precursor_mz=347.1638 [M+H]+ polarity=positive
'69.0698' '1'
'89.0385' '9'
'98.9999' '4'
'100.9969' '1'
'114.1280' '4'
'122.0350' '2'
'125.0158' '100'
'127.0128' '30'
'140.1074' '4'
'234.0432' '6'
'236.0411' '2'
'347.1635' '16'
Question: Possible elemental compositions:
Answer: C18H23ClN4O (+1.4 ppm), C18H31ClS2 (+2.8 ppm), C10H21F3N6O4 (-3.2 ppm), C17H27ClO5 (+5.3 ppm); 64 CHNOPSFCl formulas within 10 ppm
Question: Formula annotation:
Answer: C18H23ClN4O
Question: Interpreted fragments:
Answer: 234.0432 C11H9ClN3O+; 140.1074 C8H14NO+; 125.0158 C7H6Cl+; 114.1280 C7H16N+; 89.0385 C7H5+
Question: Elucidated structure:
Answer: CCN(CCC1CC1)C(=O)Nc1cnn(Cc2ccc(Cl)cc2)c1
Question: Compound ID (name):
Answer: 1-{1-[(4-chlorophenyl)methyl]-1H-pyrazol-4-yl}-3-(2-cyclopropylethyl)-3-ethylurea
Question: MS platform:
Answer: Bruker timsTOF Pro 2
Question: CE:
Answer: 20/40/60 eV combined
Question: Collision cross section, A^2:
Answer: 193.7
